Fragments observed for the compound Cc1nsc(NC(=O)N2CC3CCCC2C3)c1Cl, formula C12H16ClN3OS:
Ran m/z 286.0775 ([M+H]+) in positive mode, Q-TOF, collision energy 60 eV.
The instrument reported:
65.0393 6 C5H5+
67.0551 30 C5H7+
77.0393 29 C6H5+
79.0549 9 C6H7+
80.0503 3 C5H6N+
81.0708 16 C6H9+
84.0450 8
89.9750 8
91.0550 25 C7H7+
93.0706 42 C7H9+
94.0672 19
95.0497 3 C6H7O+
95.0862 100 C7H11+
103.0551 3
110.0973 11 C7H12N+
120.0813 5 C8H10N+
138.0924 6 C8H12NO+
148.9945 3 C4H6ClN2S+
174.9733 12 C5H4ClN2OS+
